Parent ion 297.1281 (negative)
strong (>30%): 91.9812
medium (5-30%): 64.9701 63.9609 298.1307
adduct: [M-H]-
formula: C14H22N2O3S
smiles: CC(CNS(=O)(=O)Cc1ccccc1)N1CCOCC1
instrument: Bruker timsTOF Pro 2
collision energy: 40 eV
ccs: 171.8
